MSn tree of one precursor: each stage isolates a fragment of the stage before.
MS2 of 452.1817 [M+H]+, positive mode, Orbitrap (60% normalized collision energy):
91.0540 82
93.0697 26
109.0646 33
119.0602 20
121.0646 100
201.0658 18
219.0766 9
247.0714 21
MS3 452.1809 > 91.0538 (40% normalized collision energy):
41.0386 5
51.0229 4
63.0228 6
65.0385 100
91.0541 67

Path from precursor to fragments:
C24H26N3O6+ -(C17H19N3O6)-> C7H7+
Provide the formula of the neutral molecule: C24H25N3O6
Annotation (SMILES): CCOC(=O)c1nn(-c2ccc(C)cc2)c(=O)cc1OCC(=O)NCc1ccccc1OC
